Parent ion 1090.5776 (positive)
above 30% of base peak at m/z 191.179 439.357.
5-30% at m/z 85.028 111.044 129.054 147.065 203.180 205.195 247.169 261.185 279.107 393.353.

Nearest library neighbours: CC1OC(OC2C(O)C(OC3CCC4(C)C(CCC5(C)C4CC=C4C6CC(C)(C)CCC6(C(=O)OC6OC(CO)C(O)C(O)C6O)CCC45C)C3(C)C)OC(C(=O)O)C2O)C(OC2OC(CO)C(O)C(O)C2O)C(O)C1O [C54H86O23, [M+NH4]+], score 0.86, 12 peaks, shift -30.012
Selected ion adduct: [M+NH4]+
Q: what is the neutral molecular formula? C53H84O22
Which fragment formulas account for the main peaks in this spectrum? 279.107 C11H19O8+, 147.065 C6H11O4+, 129.054 C6H9O3+, 111.044 C6H7O2+, 85.028 C4H5O2+
What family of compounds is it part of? Prenol lipids / Terpene glycosides
Q: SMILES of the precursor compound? C1(O)C(CO)OC(OC(=O)C23CCC(C)(C)CC2C2=CCC4C5(C)CCC(OC6OC(C(=O)O)C(O)C(O)C6OC6OCC(O)C(OC7OC(C)C(O)C(O)C7O)C6O)C(C)(C)C5CCC4(C)C2(C)CC3)C(O)C1O
Which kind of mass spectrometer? Orbitrap ID-X
Collision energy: NCE 20%
